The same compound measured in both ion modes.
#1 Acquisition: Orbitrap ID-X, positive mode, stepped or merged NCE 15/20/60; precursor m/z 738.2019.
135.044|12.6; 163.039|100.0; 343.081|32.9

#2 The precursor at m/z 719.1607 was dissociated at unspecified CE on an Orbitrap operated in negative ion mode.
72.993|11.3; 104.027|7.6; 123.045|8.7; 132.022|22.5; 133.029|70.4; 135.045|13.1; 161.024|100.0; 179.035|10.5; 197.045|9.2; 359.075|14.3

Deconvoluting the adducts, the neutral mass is 720.1681 from 738.2019 as [M+NH4]+; 720.1680 from 719.1607 as [M-H]-.
FORMULA	C36H32O16
FRAGMENTS	from the [M+NH4]+ precursor, 343.081 C18H15O7+; 163.039 C9H7O3+; 135.044 C8H7O2+
CLASS	Lignans, neolignans and related compounds > Cyclobutane lignans
SMILES	c1cc(O)c(O)cc1C1C(C(=O)OC(Cc2ccc(O)c(O)c2)C(=O)O)C(C(=O)OC(Cc2ccc(O)c(O)c2)C(=O)O)C1c1ccc(O)c(O)c1
NAME	Sagerinic acid
